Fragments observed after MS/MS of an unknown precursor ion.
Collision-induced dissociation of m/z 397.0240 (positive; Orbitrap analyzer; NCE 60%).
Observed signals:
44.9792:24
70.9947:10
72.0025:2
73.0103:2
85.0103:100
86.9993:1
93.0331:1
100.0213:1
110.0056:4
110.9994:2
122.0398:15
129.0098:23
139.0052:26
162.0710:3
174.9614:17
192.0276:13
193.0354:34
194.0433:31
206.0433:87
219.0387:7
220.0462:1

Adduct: [M+H]+
Neutral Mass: 396.0169
Precursor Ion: C17H15ClFN2O2S2+
Formula: C17H14ClFN2O2S2
Smiles: O=S(=O)(NCCc1csc(-c2ccc(F)cc2)n1)c1cccc(Cl)c1
